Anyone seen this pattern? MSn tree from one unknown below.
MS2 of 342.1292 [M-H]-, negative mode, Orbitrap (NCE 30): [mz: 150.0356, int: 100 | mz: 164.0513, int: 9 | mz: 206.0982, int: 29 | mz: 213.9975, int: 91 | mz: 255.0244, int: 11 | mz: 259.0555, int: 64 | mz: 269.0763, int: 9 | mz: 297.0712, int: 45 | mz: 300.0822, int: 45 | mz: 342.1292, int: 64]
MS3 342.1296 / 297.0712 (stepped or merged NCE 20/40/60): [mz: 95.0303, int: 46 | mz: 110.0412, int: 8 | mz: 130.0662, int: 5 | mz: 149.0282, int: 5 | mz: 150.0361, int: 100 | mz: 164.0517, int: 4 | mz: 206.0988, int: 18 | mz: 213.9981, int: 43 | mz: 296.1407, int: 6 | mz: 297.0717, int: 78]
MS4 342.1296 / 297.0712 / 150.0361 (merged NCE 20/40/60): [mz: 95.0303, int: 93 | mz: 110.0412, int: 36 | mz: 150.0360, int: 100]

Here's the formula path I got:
C15H21FN3O3S-, minus C2H7N gives C13H14FN2O3S-, minus C5H9NO2S gives C8H5FNO-
Composition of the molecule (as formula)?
C15H22FN3O3S
Please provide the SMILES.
CC1CC(NS(=O)(=O)c2cc(F)ccc2NCC(=O)N(C)C)C1
